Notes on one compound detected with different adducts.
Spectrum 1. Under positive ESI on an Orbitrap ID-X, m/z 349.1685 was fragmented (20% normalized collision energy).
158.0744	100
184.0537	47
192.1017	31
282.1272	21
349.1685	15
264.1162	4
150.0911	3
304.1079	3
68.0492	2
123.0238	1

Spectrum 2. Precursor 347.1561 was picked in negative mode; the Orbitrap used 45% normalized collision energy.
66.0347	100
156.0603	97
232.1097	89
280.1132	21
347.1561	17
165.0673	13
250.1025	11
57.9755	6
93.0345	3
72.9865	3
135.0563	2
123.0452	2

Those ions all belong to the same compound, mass 348.1612 from 349.1685 as [M+H]+; 348.1634 from 347.1561 as [M-H]-.
1. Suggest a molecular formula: C17H24N4O2S
2. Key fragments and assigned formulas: from the [M+H]+ precursor, 282.1272 C13H20N3O2S+; 264.1162 C13H18N3OS+; 192.1017 C11H14NO2+; 184.0537 C7H10N3OS+; 158.0744 C6H12N3S+
3. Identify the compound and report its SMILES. O=C(CC1(n2cccc2)CCOCC1)Nc1nnc(CC(C)C)s1
4. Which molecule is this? EiM08-38804
